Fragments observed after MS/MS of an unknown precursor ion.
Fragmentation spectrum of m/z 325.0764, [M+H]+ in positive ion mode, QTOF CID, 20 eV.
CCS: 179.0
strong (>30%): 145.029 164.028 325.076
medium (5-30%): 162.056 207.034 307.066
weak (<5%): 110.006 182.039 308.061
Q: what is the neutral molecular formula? C16H12N4O2S. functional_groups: amide; benzene ring; furan; thiophene. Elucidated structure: O=C(NCc1nc(-c2cccs2)n[nH]1)c1cc2ccccc2o1.
